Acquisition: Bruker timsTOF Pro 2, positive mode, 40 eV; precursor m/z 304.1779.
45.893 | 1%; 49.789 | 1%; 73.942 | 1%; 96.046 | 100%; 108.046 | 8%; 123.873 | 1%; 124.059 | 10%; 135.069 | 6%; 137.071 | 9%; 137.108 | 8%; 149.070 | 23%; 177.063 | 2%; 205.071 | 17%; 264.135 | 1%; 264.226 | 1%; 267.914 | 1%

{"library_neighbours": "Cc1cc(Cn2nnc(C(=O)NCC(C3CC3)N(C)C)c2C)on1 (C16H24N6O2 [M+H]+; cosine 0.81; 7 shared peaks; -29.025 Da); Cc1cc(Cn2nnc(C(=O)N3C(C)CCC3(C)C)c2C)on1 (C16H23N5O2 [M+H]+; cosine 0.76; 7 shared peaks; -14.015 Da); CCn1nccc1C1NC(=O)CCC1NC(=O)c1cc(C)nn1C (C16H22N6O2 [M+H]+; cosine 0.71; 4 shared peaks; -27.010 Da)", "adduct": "[M+H-H2O]+", "candidate_formulas": "C15H23N5O3 (+3.4 ppm), C13H20FN9 (-4.3 ppm), C15H31NO2S2 (+4.9 ppm); 18 CHNOPSFCl formulas within 10 ppm", "formula": "C15H23N5O3", "precursor_ion": "C15H22N5O2+", "smiles": "CCC(NC(=O)c1nnn(Cc2cc(C)no2)c1C)C(C)(C)O"}
